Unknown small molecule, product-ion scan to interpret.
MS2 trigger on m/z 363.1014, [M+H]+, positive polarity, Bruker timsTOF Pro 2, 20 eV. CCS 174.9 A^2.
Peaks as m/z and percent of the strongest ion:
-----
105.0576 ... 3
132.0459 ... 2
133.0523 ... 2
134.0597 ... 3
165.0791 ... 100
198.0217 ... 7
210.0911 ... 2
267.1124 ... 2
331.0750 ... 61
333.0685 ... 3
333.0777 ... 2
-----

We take [M+H]+, so the intact neutral weighs 363.1014 - 1.0073 = 362.0941 Da.
126 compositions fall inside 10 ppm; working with C17H18N2O5S (+1.3 ppm; RDBE 10).
Explaining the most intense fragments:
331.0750 C16H15N2O4S+, loss of methanol (CH4O)
198.0217 C8H8NO3S+, loss of C9H11NO2
165.0791 C9H11NO2+, loss of C8H8NO3S
Explained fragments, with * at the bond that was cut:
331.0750 *C(=O)c1ccccc1N(C)S(=O)(=O)c1ccc(C(=O)NC)cc1
198.0217 *S(=O)(=O)c1ccc(C(=O)NC)cc1
165.0791 *N(C)c1ccccc1C(=O)OC
Which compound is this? methyl 2-[N-methyl-4-(methylcarbamoyl)benzenesulfonamido]benzoate, C17H18N2O5S, SMILES CNC(=O)c1ccc(S(=O)(=O)N(C)c2ccccc2C(=O)OC)cc1.
